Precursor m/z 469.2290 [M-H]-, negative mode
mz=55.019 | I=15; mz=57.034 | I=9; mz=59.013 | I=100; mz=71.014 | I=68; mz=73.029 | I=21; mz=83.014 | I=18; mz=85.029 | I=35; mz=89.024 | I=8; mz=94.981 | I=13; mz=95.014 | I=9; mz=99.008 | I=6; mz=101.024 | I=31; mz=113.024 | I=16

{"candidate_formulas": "C20H38O12 (-0.1 ppm), C13H34F3N8O5P (+4.4 ppm), C18H28F6N8 (+4.6 ppm); 82 CHNOPSFCl formulas within 5 ppm", "formula": "C20H38O12", "fragments": "85.029 C4H5O2-; 71.014 C3H3O2-; 59.013 C2H3O2-", "diagnostic_ions": "113.024 = hexuronic-acid or hexose ring fragment, 59.013 = acetate or sugar cross-ring ion", "smiles": "CC(C)CCC(O)CCOC1OC(CO)C(O)C(O)C1OC1OC(CO)C(O)C(O)C1O", "instrument": "Orbitrap ID-X", "collision_energy": "60% (normalized)"}
